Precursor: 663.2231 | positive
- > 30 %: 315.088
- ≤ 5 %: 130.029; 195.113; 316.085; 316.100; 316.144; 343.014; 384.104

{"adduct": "[2M+H]+", "neutral_mass": "331.1069", "formula": "C18H13N5O2", "smiles": "N#Cc1cccc(C(=O)Nc2ccc(-n3ccc(C(N)=O)n3)cc2)c1", "name": "1-[4-(3-cyanobenzamido)phenyl]-1H-pyrazole-3-carboxamide", "instrument": "Bruker timsTOF Pro 2", "collision_energy": "60 eV", "ccs": "262.0"}
